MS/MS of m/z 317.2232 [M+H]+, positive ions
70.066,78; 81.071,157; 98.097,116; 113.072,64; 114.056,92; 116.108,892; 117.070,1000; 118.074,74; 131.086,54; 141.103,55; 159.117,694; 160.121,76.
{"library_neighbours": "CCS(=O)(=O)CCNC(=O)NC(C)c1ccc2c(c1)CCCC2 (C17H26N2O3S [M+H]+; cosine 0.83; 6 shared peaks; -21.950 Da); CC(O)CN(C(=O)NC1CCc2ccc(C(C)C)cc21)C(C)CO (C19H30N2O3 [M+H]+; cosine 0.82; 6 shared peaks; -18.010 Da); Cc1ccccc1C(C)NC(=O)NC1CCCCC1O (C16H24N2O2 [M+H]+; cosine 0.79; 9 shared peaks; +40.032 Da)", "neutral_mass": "316.2151", "formula": "C19H28N2O2", "precursor_ion": "C19H29N2O2+", "diagnostic_ions": "70.066 = pyrrolinium (proline/pyrrolidine immonium)", "smiles": "CC1(C)CCC(NC(=O)N2CCCC2CCO)c2ccccc21", "instrument": "Bruker timsTOF Pro 2", "collision_energy": "40 eV", "ccs": "183.2"}
